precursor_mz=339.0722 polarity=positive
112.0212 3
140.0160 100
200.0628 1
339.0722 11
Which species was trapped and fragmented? [M+H]+. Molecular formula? C14H12F2N4O2S. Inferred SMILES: FC(F)COc1ncccc1-c1noc(CCc2nccs2)n1. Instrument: Orbitrap ID-X. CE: NCE 20.
